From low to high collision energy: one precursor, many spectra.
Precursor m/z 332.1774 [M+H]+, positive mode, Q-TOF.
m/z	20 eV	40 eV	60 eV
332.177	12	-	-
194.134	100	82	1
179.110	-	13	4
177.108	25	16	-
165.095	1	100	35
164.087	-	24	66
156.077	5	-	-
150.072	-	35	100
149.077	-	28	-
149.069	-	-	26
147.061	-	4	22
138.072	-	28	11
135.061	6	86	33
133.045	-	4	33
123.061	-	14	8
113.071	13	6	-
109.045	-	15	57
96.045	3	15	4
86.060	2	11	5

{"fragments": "194.134 C12H17FN+; 179.110 C11H14FN+; 177.108 C12H14F+; 165.095 C10H12FN+; 164.087 C10H11FN+; 149.077 C10H10F+; 147.061 C10H8F+; 135.061 C9H8F+", "formula": "C18H22FN3O2", "smiles": "Cc1noc(C)c1NC(=O)NC1(C(C)(C)c2ccc(F)cc2)CC1", "name": "1-(3,5-dimethyl-1,2-oxazol-4-yl)-3-{1-[2-(4-fluorophenyl)propan-2-yl]cyclopropyl}urea"}
